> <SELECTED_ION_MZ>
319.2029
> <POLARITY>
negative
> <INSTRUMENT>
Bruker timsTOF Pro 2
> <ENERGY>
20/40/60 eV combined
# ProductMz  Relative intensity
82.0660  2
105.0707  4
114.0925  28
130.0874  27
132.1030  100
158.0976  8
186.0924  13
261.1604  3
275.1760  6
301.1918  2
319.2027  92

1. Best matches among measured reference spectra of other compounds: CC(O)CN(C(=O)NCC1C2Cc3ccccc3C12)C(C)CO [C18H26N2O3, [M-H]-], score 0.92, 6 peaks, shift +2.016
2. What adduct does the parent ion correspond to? [M-H]-
3. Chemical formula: C18H28N2O3
4. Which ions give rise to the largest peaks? 132.1030 C6H14NO2-, 130.0874 C6H12NO2-, 114.0925 C6H12NO-
5. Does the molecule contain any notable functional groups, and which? alcohol, urea, benzene ring
6. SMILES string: C(C(C)O)N(C(=O)NC1CCCc2ccc(C)cc21)C(C)CO
